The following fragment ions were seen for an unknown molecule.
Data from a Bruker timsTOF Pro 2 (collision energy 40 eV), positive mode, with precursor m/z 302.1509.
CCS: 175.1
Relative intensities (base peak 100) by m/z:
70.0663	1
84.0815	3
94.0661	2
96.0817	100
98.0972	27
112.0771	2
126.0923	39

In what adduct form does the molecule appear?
[M+H]+
Elemental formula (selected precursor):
C16H20N3O3+
What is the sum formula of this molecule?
C16H19N3O3
Unsaturation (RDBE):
9
Elucidated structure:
COc1ccccc1-c1noc(C2CN3CCCC3CO2)n1
Name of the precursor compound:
5-{hexahydro-1H-pyrrolo[2,1-c][1,4]oxazin-3-yl}-3-(2-methoxyphenyl)-1,2,4-oxadiazole
